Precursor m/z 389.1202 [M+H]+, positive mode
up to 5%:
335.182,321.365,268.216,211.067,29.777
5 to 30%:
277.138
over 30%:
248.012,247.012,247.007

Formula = C19H21ClN4OS
Precursor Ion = C19H22ClN4OS+
Rdbe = 11
Smiles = CNC(=O)C1CCN(Cc2c(-c3ccc(Cl)cc3)nc3sccn23)CC1
Instrument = Bruker timsTOF Pro 2
Collision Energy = 20 eV
Ccs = 254.8
